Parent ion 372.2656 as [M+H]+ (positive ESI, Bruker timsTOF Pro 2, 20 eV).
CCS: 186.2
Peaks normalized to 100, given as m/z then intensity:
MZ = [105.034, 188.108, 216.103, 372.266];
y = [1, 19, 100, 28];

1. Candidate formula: C22H33N3O2
2. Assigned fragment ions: 216.103 C13H14NO2+, 188.108 C12H14NO+
3. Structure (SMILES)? CN(C)CCC1CCN(C(=O)C2CCCCN2C(=O)c2ccccc2)CC1
